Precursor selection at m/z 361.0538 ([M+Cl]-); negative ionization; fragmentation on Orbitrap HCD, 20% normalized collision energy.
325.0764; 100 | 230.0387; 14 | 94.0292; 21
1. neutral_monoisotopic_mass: 326.0837
2. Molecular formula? C16H14N4O2S
3. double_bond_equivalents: 12
4. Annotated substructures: amide, pyridine, thiophene, pyrazole
5. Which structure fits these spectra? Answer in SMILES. O=C(c1cc(-c2cccs2)[nH]n1)N1CC(Oc2cccnc2)C1
